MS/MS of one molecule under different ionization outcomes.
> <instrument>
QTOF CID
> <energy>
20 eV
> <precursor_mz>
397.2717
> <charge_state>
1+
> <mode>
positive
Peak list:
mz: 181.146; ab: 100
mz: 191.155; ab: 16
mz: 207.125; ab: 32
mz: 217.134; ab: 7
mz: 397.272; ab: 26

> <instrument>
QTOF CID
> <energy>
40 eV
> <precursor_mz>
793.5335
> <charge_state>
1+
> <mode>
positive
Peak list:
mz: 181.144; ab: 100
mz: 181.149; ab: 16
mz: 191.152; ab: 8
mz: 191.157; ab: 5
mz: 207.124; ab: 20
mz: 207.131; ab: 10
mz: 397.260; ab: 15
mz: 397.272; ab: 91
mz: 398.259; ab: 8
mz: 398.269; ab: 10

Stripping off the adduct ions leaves 396.2644 from 397.2717 as [M+H]+, 396.2631 from 793.5335 as [2M+H]+.
{"formula": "C22H32N6O", "fragments": "from the [M+H]+ precursor, 217.134 C13H17N2O+; 207.125 C10H15N4O+; 191.155 C12H19N2+; 181.146 C9H17N4+", "smiles": "C(CNC(=O)NC1CCN(Cc2ccccc2)CC1)c1nnc2n1CCCCC2", "name": "1-(1-benzylpiperidin-4-yl)-3-(2-{5H,6H,7H,8H,9H-[1,2,4]triazolo[4,3-a]azepin-3-yl}ethyl)urea"}
